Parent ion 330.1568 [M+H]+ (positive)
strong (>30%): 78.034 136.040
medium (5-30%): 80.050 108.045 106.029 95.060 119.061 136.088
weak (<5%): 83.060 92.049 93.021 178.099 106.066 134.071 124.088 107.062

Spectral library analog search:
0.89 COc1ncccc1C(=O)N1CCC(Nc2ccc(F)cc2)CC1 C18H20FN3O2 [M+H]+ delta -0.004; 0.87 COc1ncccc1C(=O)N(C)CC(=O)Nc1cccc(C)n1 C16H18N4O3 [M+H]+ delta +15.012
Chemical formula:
C16H19N5O3
Fragmentation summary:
136.040 C7H6NO2+, 80.050 C5H6N+, 78.034 C5H4N+
Structure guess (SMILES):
COc1ncccc1C(=O)NC1CCC(=O)NC1c1ccnn1C
MS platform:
Bruker timsTOF Pro 2
Collision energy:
60 eV
CCS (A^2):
179.7
